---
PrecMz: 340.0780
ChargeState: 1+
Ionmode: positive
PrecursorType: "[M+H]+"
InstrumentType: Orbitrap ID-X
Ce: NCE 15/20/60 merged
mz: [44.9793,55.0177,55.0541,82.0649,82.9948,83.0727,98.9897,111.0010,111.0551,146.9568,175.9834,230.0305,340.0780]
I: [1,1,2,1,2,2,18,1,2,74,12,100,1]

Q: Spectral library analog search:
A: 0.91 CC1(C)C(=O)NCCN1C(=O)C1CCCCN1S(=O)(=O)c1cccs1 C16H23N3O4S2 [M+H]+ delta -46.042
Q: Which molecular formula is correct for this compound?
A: C14H17N3O3S2
Q: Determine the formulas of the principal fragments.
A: 230.0305 C9H12NO2S2+; 175.9834 C5H6NO2S2+; 146.9568 C4H3O2S2+
Q: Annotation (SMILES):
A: Cc1ccc(OC2CCCN(S(=O)(=O)c3cccs3)C2)nn1
